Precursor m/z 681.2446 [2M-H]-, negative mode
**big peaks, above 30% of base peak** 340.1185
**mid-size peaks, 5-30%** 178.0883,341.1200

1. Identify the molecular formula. C19H19NO5
2. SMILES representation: Cc1cccc(C(CC(=O)O)NC(=O)C2COc3ccccc3O2)c1
3. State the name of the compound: 3-[(2,3-dihydro-1,4-benzodioxin-2-yl)formamido]-3-(3-methylphenyl)propanoic acid
4. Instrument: Bruker timsTOF Pro 2
5. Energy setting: 20 eV
6. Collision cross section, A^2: 260.6
